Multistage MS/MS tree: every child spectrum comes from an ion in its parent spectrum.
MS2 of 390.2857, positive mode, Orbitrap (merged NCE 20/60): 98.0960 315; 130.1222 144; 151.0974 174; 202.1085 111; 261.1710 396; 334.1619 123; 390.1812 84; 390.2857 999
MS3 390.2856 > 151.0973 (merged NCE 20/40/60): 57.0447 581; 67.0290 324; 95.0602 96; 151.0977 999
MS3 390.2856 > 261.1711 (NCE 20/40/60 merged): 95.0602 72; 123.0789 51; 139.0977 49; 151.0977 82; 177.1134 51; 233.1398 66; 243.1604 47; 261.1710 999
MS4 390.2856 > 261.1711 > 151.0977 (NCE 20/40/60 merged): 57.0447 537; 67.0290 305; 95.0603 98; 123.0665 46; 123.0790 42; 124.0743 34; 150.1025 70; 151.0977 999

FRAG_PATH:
C21H36N5O2+ -(C14H25NO2)-> C7H11N4+
C21H36N5O2+ -(C7H15NO)-> C14H21N4O+ -(C7H10O)-> C7H11N4+
In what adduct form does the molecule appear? [M+H]+. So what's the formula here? C21H35N5O2. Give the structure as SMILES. CCNc1cc(N2CCC(CCC(=O)N3CCC(COC)CC3)CC2)ncn1. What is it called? 3-{1-[6-(ETHYLAMINO)PYRIMIDIN-4-YL]PIPERIDIN-4-YL}-1-[4-(METHOXYMETHYL)PIPERIDIN-1-YL]PROPAN-1-ONE.
